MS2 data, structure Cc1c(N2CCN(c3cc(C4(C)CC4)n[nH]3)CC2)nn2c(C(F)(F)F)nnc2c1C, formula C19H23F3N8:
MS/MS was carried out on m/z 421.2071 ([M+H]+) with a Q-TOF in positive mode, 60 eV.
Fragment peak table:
strong (>30%): 122.0741 148.0880 150.1032 [C8H12N3+] 161.0952 164.1189 238.0914 258.0972
medium (5-30%): 107.0620 108.0584 110.0720 [C5H8N3+] 133.0711 135.0925 [C8H11N2+] 146.0728 160.0875 [C9H10N3+] 169.0576 176.1190
